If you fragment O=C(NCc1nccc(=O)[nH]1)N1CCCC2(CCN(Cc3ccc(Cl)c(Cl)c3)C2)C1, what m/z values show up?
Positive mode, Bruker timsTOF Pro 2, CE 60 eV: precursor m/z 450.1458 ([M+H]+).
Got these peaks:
Large, 30-100%: 158.977 [C7H5Cl2+] | Medium, 5-30%: 68.051 [C4H6N+]	109.040 [C5H5N2O+]	152.045 [C6H6N3O2+] | Small, 0-5%: 121.028	127.052
CCS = 198.2
